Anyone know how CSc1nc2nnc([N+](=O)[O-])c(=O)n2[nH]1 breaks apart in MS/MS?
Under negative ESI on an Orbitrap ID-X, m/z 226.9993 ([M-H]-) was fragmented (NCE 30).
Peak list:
- high: 66.0092
- mid: 134.0105 [C4N5O-], 226.9988 [C5H3N6O3S-]
- low: 41.9981 [CNO-], 57.9752, 140.9998, 151.9973, 183.9692, 211.9753 [C4N6O3S-]
